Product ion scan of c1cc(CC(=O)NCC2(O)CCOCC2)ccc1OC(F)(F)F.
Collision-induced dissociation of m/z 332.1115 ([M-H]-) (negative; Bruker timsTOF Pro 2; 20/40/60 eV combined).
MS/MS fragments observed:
strong (>30%): 332.112 175.037 84.992
medium (5-30%): 156.067
Ion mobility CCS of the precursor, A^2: 175.5
